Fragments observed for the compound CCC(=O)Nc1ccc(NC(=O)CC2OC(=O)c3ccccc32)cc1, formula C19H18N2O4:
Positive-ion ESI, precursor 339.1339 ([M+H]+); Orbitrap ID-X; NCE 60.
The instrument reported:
57.0332 12 C3H5O+
92.0492 12 C6H6N+
103.0539 71 C8H7+
107.0601 100 C6H7N2+
108.0679 7 C6H8N2+
109.0758 57 C6H9N2+
131.0489 97 C9H7O+
133.0282 45 C8H5O2+
135.0551 32 C7H7N2O+
165.1023 21 C9H13N2O+
223.0872 13 C14H11N2O+
248.0712 11 C16H10NO2+
